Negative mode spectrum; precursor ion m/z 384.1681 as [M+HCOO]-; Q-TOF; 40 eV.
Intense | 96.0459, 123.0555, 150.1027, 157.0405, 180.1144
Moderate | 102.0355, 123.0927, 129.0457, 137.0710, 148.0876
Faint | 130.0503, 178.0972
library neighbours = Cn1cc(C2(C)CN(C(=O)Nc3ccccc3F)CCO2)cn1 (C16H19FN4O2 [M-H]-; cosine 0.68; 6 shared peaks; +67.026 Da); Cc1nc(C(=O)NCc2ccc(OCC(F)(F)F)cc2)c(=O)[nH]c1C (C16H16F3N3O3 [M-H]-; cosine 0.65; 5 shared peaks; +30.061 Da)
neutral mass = 339.1695
formula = C18H21N5O2
precursor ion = C19H22N5O4-
fragments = 180.1144 C9H14N3O-; 157.0405 C9H5N2O-; 150.1027 C8H12N3-; 123.0555 C6H7N2O-; 96.0459 C5H6NO-
smiles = Cn1cc(C2(C)CN(C(=O)NCc3cccc(C#N)c3)CCO2)cn1
